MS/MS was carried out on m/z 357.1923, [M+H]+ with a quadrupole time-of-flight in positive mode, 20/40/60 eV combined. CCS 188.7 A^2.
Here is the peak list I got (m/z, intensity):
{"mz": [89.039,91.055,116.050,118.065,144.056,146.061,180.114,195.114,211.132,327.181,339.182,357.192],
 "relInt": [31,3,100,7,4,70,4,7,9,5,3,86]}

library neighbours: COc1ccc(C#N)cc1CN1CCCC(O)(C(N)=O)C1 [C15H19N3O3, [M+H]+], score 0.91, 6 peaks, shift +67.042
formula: C19H24N4O3
name: 3-methoxy-4-({[(2R,3S)-2-[1-(2-methoxyethyl)-1H-pyrazol-4-yl]oxolan-3-yl]amino}methyl)benzonitrile
smiles: COCCn1cc(C2OCCC2NCc2ccc(C#N)cc2OC)cn1
